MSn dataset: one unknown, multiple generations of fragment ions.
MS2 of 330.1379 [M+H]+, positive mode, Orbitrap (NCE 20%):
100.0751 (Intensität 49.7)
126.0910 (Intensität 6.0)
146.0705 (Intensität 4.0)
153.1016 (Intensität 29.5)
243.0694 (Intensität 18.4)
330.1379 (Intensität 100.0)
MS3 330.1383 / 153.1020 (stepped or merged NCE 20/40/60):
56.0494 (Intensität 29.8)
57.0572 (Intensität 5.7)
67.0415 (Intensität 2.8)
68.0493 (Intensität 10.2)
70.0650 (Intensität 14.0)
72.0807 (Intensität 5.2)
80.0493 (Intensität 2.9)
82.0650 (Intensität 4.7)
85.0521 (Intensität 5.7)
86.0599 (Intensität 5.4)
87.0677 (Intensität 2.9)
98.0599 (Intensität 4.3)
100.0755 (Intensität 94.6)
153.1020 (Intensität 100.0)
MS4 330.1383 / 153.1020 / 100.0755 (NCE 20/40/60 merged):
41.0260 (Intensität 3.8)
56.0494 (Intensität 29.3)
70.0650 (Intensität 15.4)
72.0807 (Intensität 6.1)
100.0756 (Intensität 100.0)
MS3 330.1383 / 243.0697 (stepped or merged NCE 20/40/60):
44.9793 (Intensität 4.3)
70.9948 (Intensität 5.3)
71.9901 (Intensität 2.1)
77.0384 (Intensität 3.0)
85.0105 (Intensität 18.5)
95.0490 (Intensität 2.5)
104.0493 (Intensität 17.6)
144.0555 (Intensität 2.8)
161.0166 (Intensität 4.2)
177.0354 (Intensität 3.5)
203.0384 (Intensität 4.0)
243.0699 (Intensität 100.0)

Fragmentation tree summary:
C16H20N5OS+, minus C4H9NO gives C12H11N4S+
{"formula": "C16H19N5OS", "smiles": "c1ccc(-c2nnc3sc(CCCN4CCOCC4)nn23)cc1"}
